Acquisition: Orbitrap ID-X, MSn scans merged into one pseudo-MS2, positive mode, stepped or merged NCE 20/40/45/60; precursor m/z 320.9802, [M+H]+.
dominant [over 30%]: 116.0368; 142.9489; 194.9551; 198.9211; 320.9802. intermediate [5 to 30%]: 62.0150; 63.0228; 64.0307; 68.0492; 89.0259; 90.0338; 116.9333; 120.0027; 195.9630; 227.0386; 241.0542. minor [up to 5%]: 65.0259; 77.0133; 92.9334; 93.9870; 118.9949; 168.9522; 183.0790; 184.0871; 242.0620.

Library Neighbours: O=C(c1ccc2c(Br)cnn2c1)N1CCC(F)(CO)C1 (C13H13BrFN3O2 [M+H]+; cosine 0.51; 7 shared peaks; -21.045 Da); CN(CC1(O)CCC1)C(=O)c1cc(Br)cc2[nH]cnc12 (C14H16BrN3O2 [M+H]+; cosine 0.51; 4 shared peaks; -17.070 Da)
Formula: C12H9BrN4S
Smiles: c1cc(-c2nn3c(C4CC4)nnc3s2)ccc1Br
Name: 6-(4-bromophenyl)-3-cyclopropyl[1,2,4]triazolo[3,4-b][1,3,4]thiadiazole
